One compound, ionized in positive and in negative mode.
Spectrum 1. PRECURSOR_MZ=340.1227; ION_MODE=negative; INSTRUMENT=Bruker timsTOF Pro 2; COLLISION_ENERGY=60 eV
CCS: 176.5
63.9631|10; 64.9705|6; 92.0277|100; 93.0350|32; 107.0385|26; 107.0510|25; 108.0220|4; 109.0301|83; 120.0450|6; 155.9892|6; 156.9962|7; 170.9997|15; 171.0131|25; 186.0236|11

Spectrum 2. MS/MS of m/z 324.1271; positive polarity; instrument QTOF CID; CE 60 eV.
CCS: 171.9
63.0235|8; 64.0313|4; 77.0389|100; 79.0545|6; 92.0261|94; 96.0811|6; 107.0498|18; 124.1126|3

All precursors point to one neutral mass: 341.1300 from 340.1227 as [M-H]-, 341.1304 from 324.1271 as [M+H-H2O]+.
Give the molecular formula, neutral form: C16H23NO5S. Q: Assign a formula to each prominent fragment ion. from the [M+H-H2O]+ precursor, 107.0498 C7H7O+, 92.0261 C6H4O+, 79.0545 C6H7+, 77.0389 C6H5+, 63.0235 C5H3+. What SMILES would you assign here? c1ccc(S(=O)(=O)N2CCCCC2CCCC(=O)O)cc1OC. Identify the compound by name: 4-[1-(3-methoxybenzenesulfonyl)piperidin-2-yl]butanoic acid.
